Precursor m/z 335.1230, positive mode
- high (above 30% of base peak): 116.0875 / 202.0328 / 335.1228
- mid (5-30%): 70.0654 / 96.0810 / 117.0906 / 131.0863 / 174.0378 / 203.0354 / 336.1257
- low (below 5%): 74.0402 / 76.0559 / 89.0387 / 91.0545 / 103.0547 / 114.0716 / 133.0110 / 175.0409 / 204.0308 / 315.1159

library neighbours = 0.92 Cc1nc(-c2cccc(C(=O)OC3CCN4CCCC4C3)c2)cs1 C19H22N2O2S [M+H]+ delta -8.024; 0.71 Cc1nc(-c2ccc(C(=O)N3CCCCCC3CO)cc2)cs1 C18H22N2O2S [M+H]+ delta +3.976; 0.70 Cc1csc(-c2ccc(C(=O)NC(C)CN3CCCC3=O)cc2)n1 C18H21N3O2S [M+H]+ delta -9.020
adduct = [M+H]+
formula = C17H19FN2O2S
groups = ester, tertiary amine, benzene ring, pyrrolidine, thiazole
smiles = Cc1nc(-c2cccc(C(=O)OC3CCN(CCF)C3)c2)cs1
instrument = Bruker timsTOF Pro 2
collision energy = stepped 20/40/60 eV
ccs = 185.3
